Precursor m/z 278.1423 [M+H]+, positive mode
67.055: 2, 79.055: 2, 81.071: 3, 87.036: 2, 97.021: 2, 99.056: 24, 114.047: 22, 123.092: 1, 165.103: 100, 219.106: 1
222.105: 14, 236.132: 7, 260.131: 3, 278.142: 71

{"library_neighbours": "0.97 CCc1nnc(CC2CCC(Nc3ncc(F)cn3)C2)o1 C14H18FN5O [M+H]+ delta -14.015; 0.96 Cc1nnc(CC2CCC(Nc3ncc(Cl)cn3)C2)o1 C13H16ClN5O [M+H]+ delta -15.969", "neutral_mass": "277.1339", "candidate_formulas": "C12H23NO4S (+0.9 ppm), C13H16FN5O (+4.1 ppm), C7H18F3N5O3 (-4.2 ppm); 14 CHNOPSFCl formulas within 10 ppm", "formula": "C13H16FN5O", "fragments": "260.131 C13H15FN5+; 236.132 C11H15FN5+; 165.103 C9H13N2O+; 114.047 C4H5FN3+; 99.056 C4H7N2O+", "smiles": "Cc1nnc(CC2CCC(Nc3ncc(F)cn3)C2)o1", "name": "5-fluoro-N-[(1S,3R)-3-[(5-methyl-1,3,4-oxadiazol-2-yl)methyl]cyclopentyl]pyrimidin-2-amine", "instrument": "Bruker timsTOF Pro 2", "collision_energy": "20/40/60 eV combined"}
